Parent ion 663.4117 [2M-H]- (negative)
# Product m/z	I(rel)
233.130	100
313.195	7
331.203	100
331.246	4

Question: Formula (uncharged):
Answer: C19H28N2O3
Question: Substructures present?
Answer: amide, phenol, alcohol, tertiary amine, benzene ring, piperazine
Question: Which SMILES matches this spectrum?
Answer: O=C(CC1(O)CCCCC1)N1CCN(Cc2cccc(O)c2)CC1
Question: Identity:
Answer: 2-(1-hydroxycyclohexyl)-1-{4-[(3-hydroxyphenyl)methyl]piperazin-1-yl}ethan-1-one
Question: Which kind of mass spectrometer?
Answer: Bruker timsTOF Pro 2
Question: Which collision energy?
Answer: stepped 20/40/60 eV
Question: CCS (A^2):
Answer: 255.4
